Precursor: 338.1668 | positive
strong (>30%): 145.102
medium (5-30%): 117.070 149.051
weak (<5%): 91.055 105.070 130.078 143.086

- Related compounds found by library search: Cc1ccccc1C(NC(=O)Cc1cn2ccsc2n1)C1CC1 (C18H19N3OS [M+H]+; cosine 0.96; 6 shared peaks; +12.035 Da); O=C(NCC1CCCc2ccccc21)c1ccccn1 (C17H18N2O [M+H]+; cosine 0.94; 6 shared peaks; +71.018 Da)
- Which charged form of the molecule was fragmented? [M+H]+
- Neutral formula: C20H20FN3O
- Any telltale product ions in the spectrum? 91.055 = benzyl/tropylium
- SMILES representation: CC1(C(=O)NCc2nc3cc(F)ccc3[nH]2)CCc2ccccc2C1
- Instrument: Bruker timsTOF Pro 2
- Collision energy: 40 eV
- Collision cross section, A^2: 177.4
